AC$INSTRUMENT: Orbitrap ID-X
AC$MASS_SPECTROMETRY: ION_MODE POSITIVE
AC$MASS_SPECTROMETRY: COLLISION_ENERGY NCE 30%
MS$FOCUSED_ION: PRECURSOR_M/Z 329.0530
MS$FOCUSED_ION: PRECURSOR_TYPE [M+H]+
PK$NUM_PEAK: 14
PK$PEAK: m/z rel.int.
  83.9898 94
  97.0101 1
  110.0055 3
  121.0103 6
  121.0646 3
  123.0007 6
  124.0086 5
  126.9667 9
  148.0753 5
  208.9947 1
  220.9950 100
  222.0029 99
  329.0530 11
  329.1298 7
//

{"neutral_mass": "328.0453", "precursor_ion": "C15H13N4OS2+", "fragments": "220.9950 C8H5N4S2+; 121.0646 C8H9O+", "formula": "C15H12N4OS2", "rdbe": "12", "groups": "benzene ring; thiophene", "smiles": "Cc1ccc(OCc2nnc3sc(-c4cccs4)nn23)cc1"}
